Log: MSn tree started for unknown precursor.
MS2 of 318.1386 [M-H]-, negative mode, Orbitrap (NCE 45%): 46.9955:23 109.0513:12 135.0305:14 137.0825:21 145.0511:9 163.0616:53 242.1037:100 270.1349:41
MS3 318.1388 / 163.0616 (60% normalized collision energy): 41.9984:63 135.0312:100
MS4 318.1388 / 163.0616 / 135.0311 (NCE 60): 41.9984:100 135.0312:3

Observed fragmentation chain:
C15H20N5OS-, minus C8H13NS gives C7H7N4O-, minus C2H4 gives C5H3N4O-
- Proposed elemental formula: C15H21N5OS
- Output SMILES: n1(C(CCSC)C(=O)Nc2n[nH]c(C3CCC3)n2)cccc1
